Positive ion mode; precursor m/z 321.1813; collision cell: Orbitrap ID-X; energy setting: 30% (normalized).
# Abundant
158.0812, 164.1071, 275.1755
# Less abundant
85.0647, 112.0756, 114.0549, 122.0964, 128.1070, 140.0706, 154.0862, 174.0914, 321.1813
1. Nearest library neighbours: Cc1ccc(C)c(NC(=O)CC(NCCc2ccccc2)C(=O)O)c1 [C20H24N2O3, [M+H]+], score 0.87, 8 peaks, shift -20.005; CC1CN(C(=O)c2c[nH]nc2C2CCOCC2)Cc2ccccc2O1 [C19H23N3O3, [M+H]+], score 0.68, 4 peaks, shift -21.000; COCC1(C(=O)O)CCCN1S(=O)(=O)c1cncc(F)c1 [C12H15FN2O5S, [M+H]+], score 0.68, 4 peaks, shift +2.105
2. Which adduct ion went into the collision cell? [M+H]+
3. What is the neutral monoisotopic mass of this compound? 320.1736
4. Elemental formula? C17H24N2O4
5. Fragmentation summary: 275.1755 C16H23N2O2+, 164.1071 C10H14NO+, 158.0812 C7H12NO3+, 122.0964 C8H12N+, 112.0756 C6H10NO+
6. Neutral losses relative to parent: CH2O2 (formic acid (or H2O + CO)) to 275.1755
7. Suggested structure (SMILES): CCc1ccccc1NC(=O)CC(NCC1CCCO1)C(=O)O
